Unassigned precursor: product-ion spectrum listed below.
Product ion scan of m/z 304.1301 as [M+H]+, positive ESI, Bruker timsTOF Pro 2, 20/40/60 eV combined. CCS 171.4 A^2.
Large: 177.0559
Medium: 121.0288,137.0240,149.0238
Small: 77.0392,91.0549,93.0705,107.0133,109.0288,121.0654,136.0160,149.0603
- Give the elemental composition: C15H17N3O4
- Best-matching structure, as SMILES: Cc1nc(CN(C)C(=O)c2ccc3c(c2)OCCCO3)no1
